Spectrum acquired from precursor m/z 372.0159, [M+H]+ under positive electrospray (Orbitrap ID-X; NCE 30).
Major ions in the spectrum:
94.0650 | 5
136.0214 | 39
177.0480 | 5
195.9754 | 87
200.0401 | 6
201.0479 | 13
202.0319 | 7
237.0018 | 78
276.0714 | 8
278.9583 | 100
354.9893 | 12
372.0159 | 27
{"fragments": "278.9583 C11H8BrN2S+; 237.0018 C10H10BrN2+; 136.0214 C7H6NS+", "formula": "C17H14BrN3S", "rdbe": "12", "smiles": "Cc1c(C(=S)Nc2ccccc2)cnn1-c1ccc(Br)cc1", "name": "1-(4-bromophenyl)-5-methyl-N-phenyl-1H-pyrazole-4-carbothioamide"}
